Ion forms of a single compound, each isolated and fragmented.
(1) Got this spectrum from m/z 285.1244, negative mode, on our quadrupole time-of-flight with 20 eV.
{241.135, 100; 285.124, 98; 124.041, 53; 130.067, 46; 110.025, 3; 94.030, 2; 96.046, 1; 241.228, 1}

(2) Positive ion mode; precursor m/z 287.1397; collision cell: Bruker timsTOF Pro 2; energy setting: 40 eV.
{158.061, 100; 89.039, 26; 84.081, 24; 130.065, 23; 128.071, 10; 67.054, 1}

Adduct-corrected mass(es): 286.1317 from 285.1244 as [M-H]-; 286.1324 from 287.1397 as [M+H]+.
1. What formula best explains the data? C16H18N2O3
2. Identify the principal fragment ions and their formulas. from the [M-H]- precursor, 241.135 C15H17N2O-, 130.067 C9H8N-, 124.041 C6H6NO2-, 110.025 C5H4NO2-
3. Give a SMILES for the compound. Cn1c(C(=O)N2CCCC(C(=O)O)C2)cc2ccccc21
